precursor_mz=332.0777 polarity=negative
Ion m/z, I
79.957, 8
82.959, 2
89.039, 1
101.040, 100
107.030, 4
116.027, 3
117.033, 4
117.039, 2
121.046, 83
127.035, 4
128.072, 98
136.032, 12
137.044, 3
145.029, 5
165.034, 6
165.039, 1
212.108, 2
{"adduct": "[M-H]-", "candidate_formulas": "C14H17F2NO4S (+1.0 ppm), C11H15F4NO6 (+4.3 ppm), C14H12FN5O4 (-7.1 ppm), C11H21F2NO4S2 (-9.1 ppm); 73 CHNOPSFCl formulas within 10 ppm", "formula": "C14H17F2NO4S", "fragments": "128.072 C6H10NO2-; 127.035 C7H5F2-; 121.046 C8H6F-; 107.030 C7H4F-; 101.040 C8H5-; 79.957 O3S-", "smiles": "C(=O)(O)C1CCCCN1S(=O)(=O)Cc1ccc(C(F)F)cc1", "instrument": "Bruker timsTOF Pro 2", "collision_energy": "60 eV", "ccs": "171.9"}
